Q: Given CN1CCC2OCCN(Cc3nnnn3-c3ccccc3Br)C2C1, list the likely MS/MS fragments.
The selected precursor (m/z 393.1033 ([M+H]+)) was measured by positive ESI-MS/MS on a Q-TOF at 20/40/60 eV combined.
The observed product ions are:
393.105; 0.290 = C16H22BrN6O+ / 208.972; 0.036 / 169.134; 0.963 = C9H17N2O+ / 154.950; 0.028 = C6H4Br+ / 139.124; 0.030 = C8H15N2+ / 126.093; 1.000 = C7H12NO+ / 112.077; 0.092 = C6H10NO+ / 96.082; 0.040 = C6H10N+ / 94.066; 0.277 = C6H8N+ / 88.077; 0.125 = C4H10NO+ / 82.067; 0.079 = C5H8N+ / 72.082; 0.035 = C4H10N+
